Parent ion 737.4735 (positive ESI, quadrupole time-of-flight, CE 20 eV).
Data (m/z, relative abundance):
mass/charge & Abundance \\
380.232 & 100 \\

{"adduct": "[2M+Na]+", "formula": "C21H31N3O2"}
